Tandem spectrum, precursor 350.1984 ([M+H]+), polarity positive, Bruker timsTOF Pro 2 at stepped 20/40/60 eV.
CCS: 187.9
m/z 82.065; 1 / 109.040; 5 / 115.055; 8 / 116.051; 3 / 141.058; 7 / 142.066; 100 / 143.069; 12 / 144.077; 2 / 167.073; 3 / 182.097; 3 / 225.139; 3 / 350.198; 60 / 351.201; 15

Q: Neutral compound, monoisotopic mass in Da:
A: 349.1903
Q: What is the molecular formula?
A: C20H23N5O
Q: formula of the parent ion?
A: C20H24N5O+
Q: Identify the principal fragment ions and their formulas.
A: 182.097 C13H12N+; 167.073 C12H9N+; 142.066 C10H8N+; 141.058 C10H7N+; 109.040 C5H5N2O+
Q: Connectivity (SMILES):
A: C(=O)(NC1CCN(Cc2cccc3cccnc23)CC1)c1cnn(C)c1
